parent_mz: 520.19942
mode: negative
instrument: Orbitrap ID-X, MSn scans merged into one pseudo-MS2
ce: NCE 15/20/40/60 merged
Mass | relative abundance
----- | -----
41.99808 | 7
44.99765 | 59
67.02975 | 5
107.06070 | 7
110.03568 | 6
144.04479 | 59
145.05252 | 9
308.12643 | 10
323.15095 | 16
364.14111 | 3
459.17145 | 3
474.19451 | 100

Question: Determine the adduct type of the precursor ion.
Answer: [M+HCOO]-
Question: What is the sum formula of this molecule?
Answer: C26H26FN5O3
Question: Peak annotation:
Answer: 474.19451 C26H25FN5O3-; 323.15095 C18H19N4O2-; 144.04479 C9H6NO-
Question: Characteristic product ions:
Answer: 41.99808 = cyanate
Question: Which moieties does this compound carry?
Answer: amide; lactam; methoxy; benzene ring; indole; pyrazole; aryl fluoride
Question: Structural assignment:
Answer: COc1ccc2[nH]cc(CCNC(=O)c3cc4n(n3)CCCN(Cc3ccc(F)cc3)C4=O)c2c1
